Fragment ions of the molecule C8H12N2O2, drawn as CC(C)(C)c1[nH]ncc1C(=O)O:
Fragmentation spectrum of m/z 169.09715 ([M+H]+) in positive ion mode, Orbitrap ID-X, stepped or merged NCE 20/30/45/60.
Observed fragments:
# Abundant, above 30% of base peak
169.09704 [C8H13N2O2+]
# Less abundant, 5-30%
42.03366, 57.06959 [C4H9+], 68.04910, 69.04435 [C3H5N2+], 109.07567 [C6H9N2+]
# Low abundance, below 5%
41.03841 [C3H5+], 95.02361 [C4H3N2O+], 113.03421 [C4H5N2O2+], 135.05490 [C7H7N2O+]
